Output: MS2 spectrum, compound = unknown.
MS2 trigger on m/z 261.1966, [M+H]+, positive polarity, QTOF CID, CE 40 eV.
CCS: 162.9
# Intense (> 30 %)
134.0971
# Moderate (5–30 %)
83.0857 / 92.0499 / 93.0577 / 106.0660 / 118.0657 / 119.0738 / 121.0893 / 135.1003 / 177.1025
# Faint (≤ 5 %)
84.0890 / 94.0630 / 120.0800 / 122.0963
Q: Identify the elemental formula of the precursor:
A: C16H25N2O+
Q: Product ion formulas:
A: 177.1025 C10H13N2O+; 134.0971 C9H12N+; 119.0738 C8H9N+; 93.0577 C6H7N+; 83.0857 C6H11+
Q: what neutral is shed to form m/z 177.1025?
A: C6H12
Q: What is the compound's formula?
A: C16H24N2O
Q: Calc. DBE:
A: 6
Q: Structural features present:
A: amide; pyridine
Q: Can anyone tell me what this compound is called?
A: 2-cyclopropyl-2-methyl-N-[2-methyl-2-(pyridin-2-yl)propyl]propanamide
Q: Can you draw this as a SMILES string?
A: CC(C)(CNC(=O)C(C)(C)C1CC1)c1ccccn1
